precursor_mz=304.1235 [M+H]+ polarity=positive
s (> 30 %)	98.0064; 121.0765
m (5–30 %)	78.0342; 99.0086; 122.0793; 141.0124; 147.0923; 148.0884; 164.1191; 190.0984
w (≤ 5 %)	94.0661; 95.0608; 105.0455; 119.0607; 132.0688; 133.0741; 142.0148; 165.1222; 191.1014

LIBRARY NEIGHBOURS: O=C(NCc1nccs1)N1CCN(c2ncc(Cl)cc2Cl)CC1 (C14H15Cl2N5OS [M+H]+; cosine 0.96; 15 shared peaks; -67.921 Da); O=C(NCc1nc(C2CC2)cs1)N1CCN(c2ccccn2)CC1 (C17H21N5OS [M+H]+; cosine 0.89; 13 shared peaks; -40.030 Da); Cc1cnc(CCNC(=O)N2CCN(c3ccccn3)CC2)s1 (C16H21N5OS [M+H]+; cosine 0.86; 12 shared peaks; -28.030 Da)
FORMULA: C14H17N5OS
FRAGMENTS: 190.0984 C10H12N3O+, 164.1191 C9H14N3+, 148.0884 C8H10N3+, 147.0923 C9H11N2+, 141.0124 C5H5N2OS+, 121.0765 C7H9N2+, 98.0064 C4H4NS+, 78.0342 C5H4N+
RDBE: 9
SMILES: O=C(NCc1nccs1)N1CCN(c2ccccn2)CC1
INSTRUMENT: Bruker timsTOF Pro 2
COLLISION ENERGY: 40 eV
